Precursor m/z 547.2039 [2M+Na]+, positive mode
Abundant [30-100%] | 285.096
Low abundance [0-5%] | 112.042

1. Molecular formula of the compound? C12H14N4O3
2. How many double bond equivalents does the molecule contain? 8
3. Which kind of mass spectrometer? Bruker timsTOF Pro 2
4. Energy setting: 20/40/60 eV combined
5. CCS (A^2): 222.9
